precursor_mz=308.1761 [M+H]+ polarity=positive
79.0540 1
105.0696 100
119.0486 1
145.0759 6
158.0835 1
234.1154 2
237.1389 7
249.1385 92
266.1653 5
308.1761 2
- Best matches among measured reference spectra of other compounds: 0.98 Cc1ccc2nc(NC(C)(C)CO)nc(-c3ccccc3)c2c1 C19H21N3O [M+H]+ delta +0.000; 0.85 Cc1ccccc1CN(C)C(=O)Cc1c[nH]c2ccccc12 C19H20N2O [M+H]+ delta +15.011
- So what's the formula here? C19H21N3O
- Elucidated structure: CC(=O)NCCc1nc2ccccc2n1CCc1ccccc1
- Which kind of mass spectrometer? Orbitrap ID-X
- CE: 45% (normalized)
